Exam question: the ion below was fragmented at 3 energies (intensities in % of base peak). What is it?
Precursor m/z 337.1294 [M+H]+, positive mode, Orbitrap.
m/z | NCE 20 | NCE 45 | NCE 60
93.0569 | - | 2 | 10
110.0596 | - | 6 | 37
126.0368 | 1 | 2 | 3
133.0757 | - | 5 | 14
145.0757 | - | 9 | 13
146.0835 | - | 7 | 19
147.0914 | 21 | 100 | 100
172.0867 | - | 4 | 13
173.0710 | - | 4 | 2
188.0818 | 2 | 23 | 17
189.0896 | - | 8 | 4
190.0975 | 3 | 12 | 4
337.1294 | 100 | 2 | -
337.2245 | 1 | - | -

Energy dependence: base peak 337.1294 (C18H17N4O3+) at low CE -> 147.0914 (C9H11N2+) at high CE.
{"fragments": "190.0975 C10H12N3O+, 188.0818 C10H10N3O+, 172.0867 C10H10N3+, 147.0914 C9H11N2+, 146.0835 C9H10N2+, 145.0757 C9H9N2+, 133.0757 C8H9N2+, 93.0569 C6H7N+", "formula": "C18H16N4O3", "smiles": "c1(C)nc2cc(C)ccn2c1C(=O)NN=Cc1ccc2c(c1)OCO2"}
